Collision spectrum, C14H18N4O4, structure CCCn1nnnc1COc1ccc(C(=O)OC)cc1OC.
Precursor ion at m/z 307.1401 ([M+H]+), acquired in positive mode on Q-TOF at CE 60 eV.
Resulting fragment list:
{149.0235,1000(C8H5O3+) 151.0400,432(C8H7O3+) 85.0514,309(C2H5N4+) 123.0444,257(C7H7O2+) 121.0288,232(C7H5O2+) 77.0391,198(C6H5+) 135.0445,151(C8H7O2+) 119.0130,123(C7H3O2+) 180.0418,101 108.0214,101 109.0283,99 179.0342,85(C9H7O4+) 120.0208,75 79.0546,74(C6H7+) 75.0236,64(C6H3+) 92.0261,59(C4H2N3+)}
Ion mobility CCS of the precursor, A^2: 173.6
